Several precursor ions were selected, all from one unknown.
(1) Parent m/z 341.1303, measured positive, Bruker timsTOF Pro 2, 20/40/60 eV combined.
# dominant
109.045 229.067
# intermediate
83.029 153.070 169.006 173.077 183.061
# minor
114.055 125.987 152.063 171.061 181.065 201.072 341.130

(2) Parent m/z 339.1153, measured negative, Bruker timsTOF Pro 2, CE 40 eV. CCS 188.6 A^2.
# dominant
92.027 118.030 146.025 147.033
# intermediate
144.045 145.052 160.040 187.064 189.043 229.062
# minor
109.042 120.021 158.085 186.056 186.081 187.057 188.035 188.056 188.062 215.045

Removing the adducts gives 340.1230 from 341.1303 as [M+H]+, 340.1226 from 339.1153 as [M-H]-.
Provide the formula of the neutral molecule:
C19H17FN2O3
Assign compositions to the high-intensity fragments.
from the [M-H]- precursor, 229.062 C12H9N2O3-; 147.033 C8H5NO2-; 146.025 C8H4NO2-; 118.030 C7H4NO-; 92.027 C6H4O-
Connectivity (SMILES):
Cc1noc(C)c1NC(=O)c1cccc(OCc2ccc(F)cc2)c1
